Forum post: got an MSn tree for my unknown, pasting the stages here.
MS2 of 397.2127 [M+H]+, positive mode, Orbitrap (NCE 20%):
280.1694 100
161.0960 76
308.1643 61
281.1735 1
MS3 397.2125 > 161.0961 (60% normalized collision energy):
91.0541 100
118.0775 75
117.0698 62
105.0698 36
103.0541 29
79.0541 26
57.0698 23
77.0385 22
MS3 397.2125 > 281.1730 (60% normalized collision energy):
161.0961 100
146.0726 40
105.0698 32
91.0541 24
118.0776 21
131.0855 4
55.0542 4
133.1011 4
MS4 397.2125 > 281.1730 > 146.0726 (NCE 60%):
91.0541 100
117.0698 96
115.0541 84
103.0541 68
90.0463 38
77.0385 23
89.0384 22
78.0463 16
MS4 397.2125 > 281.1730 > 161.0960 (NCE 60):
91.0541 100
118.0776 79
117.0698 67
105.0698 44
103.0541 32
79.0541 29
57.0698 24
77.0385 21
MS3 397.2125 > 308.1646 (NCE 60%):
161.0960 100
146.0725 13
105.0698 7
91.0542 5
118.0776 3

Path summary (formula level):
C23H29N2O4+ -(C12H16N2O3)-> C11H13O+
C23H29N2O4+ -(C3H7NO2)-> C20H22NO2+
- What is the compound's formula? C23H28N2O4
- Structure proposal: COC(=O)CNC(=O)C(Cc1ccccc1)NC(=O)c1ccc(C(C)(C)C)cc1
- Compound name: methyl N-((4-tert-butylphenyl)carbonyl)phenylalanylglycinate
